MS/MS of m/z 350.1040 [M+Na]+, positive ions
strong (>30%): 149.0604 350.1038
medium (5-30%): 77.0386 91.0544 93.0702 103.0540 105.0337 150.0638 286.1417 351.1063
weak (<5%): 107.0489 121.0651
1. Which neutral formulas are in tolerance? C16H17N5OS (-1.8 ppm), C10H16F3N5O4 (-2.0 ppm), C15H21NO5S (+2.2 ppm), C9H22N5O4PS (+5.4 ppm), C12H23Cl2N3O3 (+9.6 ppm); 48 CHNOPSFCl formulas within 10 ppm
2. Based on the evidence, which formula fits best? C15H21NO5S
3. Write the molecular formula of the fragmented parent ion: C15H21NNaO5S+
4. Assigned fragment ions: 149.0604 C9H9O2+; 105.0337 C7H5O+; 103.0540 C8H7+; 91.0544 C7H7+; 77.0386 C6H5+
5. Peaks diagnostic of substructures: 91.0544 = benzyl/tropylium, 77.0386 = phenyl
6. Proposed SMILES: CCN(CC)C(=O)CS(=O)(=O)Cc1cccc2c1OCCO2
7. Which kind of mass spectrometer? Bruker timsTOF Pro 2
8. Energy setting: stepped 20/40/60 eV
9. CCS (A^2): 178.8
